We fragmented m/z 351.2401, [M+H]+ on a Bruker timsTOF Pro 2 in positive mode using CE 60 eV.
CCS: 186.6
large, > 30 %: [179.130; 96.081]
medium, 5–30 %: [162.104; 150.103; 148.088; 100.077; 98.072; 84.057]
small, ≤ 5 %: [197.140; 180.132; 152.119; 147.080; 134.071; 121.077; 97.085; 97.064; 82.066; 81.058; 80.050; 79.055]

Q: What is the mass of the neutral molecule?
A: 350.2318
Q: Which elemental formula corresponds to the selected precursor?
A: C18H31N4O3+
Q: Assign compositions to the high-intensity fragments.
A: 179.130 C9H15N4+, 162.104 C9H12N3+, 150.103 C8H12N3+, 148.088 C8H10N3+, 100.077 C5H10NO+, 98.072 C4H8N3+, 96.081 C6H10N+, 84.057 C3H6N3+
Q: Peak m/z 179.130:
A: C9H15N4+
Q: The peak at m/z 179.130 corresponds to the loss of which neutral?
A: C9H16O3
Q: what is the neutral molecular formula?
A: C18H30N4O3
Q: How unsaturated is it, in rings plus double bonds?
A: 6
Q: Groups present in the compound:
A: amide; alcohol; piperidine
Q: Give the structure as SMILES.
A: CC1CCC(OCC(=O)N2CCCC(O)(Cc3nncn3C)C2)CC1
Q: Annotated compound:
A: 1-{3-hydroxy-3-[(4-methyl-4H-1,2,4-triazol-3-yl)methyl]piperidin-1-yl}-2-[(4-methylcyclohexyl)oxy]ethan-1-one
